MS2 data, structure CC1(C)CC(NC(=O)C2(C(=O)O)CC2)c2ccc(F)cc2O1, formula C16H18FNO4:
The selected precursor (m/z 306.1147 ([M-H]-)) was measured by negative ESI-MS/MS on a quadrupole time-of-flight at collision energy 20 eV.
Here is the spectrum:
tall: 262.125 [C15H17FNO2-] 306.115 [C16H17FNO4-]
medium: 177.072 [C11H10FO-] 206.062 [C11H9FNO2-]
short: 84.046 [C4H6NO-]
